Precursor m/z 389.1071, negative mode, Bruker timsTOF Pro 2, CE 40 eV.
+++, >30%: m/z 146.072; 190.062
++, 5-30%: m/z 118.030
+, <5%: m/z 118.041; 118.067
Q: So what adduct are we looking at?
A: [M-H]-
Q: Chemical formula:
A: C18H16F2N4O4
Q: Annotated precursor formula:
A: C18H15F2N4O4-
Q: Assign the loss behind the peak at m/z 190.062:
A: C9H7F2NO2
Q: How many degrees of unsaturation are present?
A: 12
Q: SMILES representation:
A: CCn1nnc2cc(C(=O)OCC(=O)Nc3ccccc3OC(F)F)ccc21
